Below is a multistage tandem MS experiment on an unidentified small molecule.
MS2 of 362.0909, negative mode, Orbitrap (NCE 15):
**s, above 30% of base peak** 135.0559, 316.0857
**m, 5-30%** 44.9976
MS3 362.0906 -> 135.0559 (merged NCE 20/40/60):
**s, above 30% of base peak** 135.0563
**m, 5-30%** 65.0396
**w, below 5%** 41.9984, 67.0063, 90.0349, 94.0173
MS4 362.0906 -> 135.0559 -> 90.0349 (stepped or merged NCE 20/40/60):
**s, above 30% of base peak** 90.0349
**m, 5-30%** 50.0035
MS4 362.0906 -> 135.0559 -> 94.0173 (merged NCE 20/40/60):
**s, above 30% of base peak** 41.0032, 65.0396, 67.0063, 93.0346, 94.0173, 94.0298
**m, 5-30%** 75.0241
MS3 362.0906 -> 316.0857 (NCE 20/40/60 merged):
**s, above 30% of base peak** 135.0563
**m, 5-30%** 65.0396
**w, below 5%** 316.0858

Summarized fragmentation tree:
C17H17ClN3O4- -(C10H10ClNO3)-> C7H7N2O- -(CH3NO)-> C6H4N-
C17H17ClN3O4- -(C10H10ClNO3)-> C7H7N2O- -(C3H5)-> C4H2N2O-
C17H17ClN3O4- -(CH2O2)-> C16H15ClN3O2-
adduct	[M+HCOO]-
formula	C16H16ClN3O2
smiles	O=C(NCCn1cnc(C2CC2)cc1=O)c1ccc(Cl)cc1
